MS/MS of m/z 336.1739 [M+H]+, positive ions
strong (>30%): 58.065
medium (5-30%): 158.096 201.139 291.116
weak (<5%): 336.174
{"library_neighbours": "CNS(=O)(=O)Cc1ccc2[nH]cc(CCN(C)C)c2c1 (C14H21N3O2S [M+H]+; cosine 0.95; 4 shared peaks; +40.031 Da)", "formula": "C17H25N3O2S", "rdbe": "7", "name": "Almotriptan", "smiles": "CN(C)CCc1c[nH]c2ccc(CS(=O)(=O)N3CCCC3)cc12", "instrument": "Orbitrap ID-X", "collision_energy": "NCE 30"}
